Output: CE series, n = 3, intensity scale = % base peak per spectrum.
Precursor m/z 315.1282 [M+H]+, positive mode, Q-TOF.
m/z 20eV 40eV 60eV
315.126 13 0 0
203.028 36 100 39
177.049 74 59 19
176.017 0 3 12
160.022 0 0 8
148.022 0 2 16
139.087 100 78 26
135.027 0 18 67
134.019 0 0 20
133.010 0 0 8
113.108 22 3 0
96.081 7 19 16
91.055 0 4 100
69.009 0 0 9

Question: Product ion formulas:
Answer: 203.028 C10H7N2OS+, 177.049 C9H9N2S+, 139.087 C7H11N2O+, 113.108 C6H13N2+, 96.081 C6H10N+
Question: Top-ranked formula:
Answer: C16H18N4OS
Question: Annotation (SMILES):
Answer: O=C(NCCN1CC=CC1)Nc1ncc(-c2ccccc2)s1
